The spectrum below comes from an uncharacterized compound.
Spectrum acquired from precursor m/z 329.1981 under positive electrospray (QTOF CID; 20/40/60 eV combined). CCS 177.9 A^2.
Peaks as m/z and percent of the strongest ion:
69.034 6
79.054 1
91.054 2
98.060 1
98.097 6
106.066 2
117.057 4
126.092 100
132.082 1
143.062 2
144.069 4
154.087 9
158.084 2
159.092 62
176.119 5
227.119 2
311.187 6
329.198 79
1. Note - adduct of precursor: [M+H]+
2. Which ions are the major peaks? 311.187 C18H23N4O+, 159.092 C10H11N2+, 154.087 C8H12NO2+, 126.092 C7H12NO+, 98.097 C6H12N+
3. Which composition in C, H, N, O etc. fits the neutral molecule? C18H24N4O2
4. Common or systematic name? N-[(1,7-dimethyl-1H-1,3-benzodiazol-2-yl)methyl]-2-(2-oxopyrrolidin-1-yl)butanamide
5. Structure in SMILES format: c12cccc(C)c1n(C)c(CNC(=O)C(CC)N1CCCC1=O)n2
